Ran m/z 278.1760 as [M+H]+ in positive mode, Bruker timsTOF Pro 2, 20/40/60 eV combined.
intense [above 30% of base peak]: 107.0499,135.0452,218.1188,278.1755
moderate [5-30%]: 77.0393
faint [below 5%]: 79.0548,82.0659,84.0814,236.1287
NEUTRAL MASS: 277.1678
DIAGNOSTIC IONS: 77.0393 = phenyl
FORMULA: C16H23NO3
SMILES: c1cc(CN2CCCC(OC(C)C)C2)ccc1C(=O)O
